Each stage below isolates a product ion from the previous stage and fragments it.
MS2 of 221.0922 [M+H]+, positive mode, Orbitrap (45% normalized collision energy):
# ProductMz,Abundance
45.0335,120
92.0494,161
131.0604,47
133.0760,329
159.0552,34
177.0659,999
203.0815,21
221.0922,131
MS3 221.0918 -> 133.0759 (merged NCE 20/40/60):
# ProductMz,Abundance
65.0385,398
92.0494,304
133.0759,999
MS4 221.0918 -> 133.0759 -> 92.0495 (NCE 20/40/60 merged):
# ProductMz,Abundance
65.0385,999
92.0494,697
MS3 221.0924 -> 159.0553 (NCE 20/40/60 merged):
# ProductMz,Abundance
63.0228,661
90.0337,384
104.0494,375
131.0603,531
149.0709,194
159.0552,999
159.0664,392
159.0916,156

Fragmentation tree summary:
C11H13N2O3+ -(C3H4O3)-> C8H9N2+ -(C2H3N)-> C6H6N+
C11H13N2O3+ -(C2H6O2)-> C9H7N2O+
Formula	C11H12N2O3
Smiles	Cc1nc2cc(C(=O)O)ccc2n1CCO
